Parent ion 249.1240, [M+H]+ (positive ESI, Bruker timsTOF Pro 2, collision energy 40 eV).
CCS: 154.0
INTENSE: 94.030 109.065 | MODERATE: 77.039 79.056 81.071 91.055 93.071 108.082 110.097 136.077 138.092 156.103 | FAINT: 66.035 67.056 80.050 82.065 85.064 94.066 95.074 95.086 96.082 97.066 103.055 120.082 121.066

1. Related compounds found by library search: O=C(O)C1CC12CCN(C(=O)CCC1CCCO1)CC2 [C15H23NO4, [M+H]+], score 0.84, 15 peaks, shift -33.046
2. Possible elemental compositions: C13H16N2O3 (+2.5 ppm), C11H13FN6 (-7.5 ppm), C8H16F4N2O2 (+7.8 ppm); 11 CHNOPSFCl formulas within 10 ppm
3. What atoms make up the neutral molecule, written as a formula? C13H16N2O3
4. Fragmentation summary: 138.092 C8H12NO+, 110.097 C7H12N+, 109.065 C7H9O+, 94.030 C5H4NO+, 93.071 C7H9+, 91.055 C7H7+, 81.071 C6H9+, 77.039 C6H5+
5. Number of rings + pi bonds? 7
6. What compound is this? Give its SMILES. O=C(O)C1CC12CCN(C(=O)c1ccc[nH]1)CC2
